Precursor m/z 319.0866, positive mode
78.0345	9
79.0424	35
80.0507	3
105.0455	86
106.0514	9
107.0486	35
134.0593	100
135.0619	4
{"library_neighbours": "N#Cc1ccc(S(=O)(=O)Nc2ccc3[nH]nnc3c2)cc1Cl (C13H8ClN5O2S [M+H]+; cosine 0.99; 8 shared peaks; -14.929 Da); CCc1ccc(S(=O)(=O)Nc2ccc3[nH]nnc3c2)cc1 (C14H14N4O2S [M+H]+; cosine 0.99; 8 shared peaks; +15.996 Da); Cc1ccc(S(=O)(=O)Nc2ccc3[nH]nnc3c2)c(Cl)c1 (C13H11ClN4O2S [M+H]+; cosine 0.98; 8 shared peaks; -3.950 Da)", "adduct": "[M+H]+", "neutral_mass": "318.0787", "candidate_formulas": "C14H14N4O3S (+2.1 ppm), C11H21ClF2N2S2 (-3.0 ppm), C8H16F2N4O5S (-5.1 ppm), C13H16ClF5O (-5.2 ppm), C8H17Cl2FN6O2 (+6.0 ppm); 76 CHNOPSFCl formulas within 10 ppm", "formula": "C14H14N4O3S", "smiles": "CCOc1cccc(S(=O)(=O)Nc2ccc3[nH]nnc3c2)c1", "instrument": "Bruker timsTOF Pro 2", "collision_energy": "60 eV", "ccs": "181.1"}
